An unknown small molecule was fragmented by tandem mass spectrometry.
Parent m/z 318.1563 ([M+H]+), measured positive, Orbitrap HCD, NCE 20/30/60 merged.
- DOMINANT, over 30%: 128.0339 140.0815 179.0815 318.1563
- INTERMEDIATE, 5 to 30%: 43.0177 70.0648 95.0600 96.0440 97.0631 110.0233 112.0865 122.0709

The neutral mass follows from [M+H]+ as 318.1563 - 1.0073 = 317.1490 Da.
Exam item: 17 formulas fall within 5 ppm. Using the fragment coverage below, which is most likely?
C15H19N5O3 +0.7 ppm, 100%
C12H20FN5O4 -2.9 ppm, 100%
C10H20ClN9O +3.4 ppm, 77%
C13H24N3O4P -4.5 ppm, 100%
Parsimony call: C15H19N5O3 (+0.7 ppm, RDBE 9) beats C12H20FN5O4, which covers the fragments equally but needs more heteroatom kinds.
Diagnostic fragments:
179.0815 C9H11N2O2+, loss of C6H9N3O
140.0815 C6H10N3O+, loss of C9H10N2O2
122.0709 C6H8N3+, loss of C9H12N2O3
112.0865 C5H10N3+, loss of C10H10N2O3
110.0233 C5H4NO2+, loss of C10H16N4O
97.0631 C4H7N3+, loss of C11H13N2O3
96.0440 C5H6NO+, loss of C10H14N4O2
95.0600 C5H7N2+, loss of C10H13N3O3
43.0177 C2H3O+, loss of C13H17N5O2
Candidate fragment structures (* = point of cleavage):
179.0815 *C1CCN(C(=O)c2cc(C)on2)C1
140.0815 *Oc1cncc(N(C)C)n1
122.0709 *c1cncc(N(C)C)n1
110.0233 *C(=O)c1cc(C)on1
All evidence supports C15H19N5O3 with the connectivity Cc1cc(C(=O)N2CCC(Oc3cncc(N(C)C)n3)C2)no1.
